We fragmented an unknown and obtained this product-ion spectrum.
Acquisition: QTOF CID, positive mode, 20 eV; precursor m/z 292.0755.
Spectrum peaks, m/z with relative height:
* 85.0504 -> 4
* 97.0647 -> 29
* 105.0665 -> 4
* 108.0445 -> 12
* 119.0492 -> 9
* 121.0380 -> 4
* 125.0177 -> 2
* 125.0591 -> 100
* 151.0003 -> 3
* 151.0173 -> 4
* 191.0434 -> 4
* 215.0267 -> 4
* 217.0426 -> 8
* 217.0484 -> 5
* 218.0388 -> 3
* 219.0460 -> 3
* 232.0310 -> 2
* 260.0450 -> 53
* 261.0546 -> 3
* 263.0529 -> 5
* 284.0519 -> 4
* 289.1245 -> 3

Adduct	[M+H]+
Formula	C13H13N3O3S
Smiles	COCc1ccc(CNc2nnc(-c3cccs3)o2)o1
